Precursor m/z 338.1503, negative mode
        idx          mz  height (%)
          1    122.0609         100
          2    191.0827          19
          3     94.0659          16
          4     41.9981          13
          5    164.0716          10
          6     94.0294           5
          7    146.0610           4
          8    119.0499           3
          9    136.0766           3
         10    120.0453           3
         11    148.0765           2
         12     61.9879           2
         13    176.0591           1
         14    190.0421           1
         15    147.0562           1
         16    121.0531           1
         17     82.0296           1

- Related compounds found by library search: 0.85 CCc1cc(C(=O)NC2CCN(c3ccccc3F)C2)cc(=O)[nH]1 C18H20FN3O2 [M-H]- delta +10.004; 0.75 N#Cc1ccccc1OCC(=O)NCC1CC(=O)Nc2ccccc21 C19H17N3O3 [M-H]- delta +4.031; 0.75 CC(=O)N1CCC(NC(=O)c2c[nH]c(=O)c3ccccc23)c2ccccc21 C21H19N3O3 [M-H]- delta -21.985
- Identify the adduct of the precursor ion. [M-H]-
- Monoisotopic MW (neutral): 339.1583
- Candidate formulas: C16H25ClF3NO (-0.3 ppm), C19H21N3O3 (-2.1 ppm), C12H26N3O6P (+4.9 ppm); 24 CHNOPSFCl formulas within 5 ppm
- Anyone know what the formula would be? C19H21N3O3
- SMILES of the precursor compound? CCc1cc(C(=O)N2CCN(C(=O)c3ccccc3)CC2)cc(=O)[nH]1
- MS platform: Orbitrap ID-X
- Collision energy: 60% (normalized)
